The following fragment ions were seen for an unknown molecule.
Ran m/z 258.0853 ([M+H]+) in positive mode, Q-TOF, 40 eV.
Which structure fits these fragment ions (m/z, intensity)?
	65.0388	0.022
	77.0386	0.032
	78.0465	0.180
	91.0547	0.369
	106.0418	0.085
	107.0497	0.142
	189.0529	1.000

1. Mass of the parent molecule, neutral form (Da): 257.0776
2. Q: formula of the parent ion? C11H11F3N3O+
3. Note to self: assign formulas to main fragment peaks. 189.0529 C9H8F3O+, 107.0497 C7H7O+, 91.0547 C7H7+, 77.0386 C6H5+
4. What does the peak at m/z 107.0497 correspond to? C7H7O+
5. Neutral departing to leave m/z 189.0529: C2H3N3
6. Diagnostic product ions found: 91.0547 = benzyl/tropylium; 77.0386 = phenyl
7. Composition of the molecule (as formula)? C11H10F3N3O
8. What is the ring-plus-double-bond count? 7
9. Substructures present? benzene ring, trifluoromethyl
10. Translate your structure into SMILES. FC(F)(F)COc1cccc(Cn2ccnn2)c1
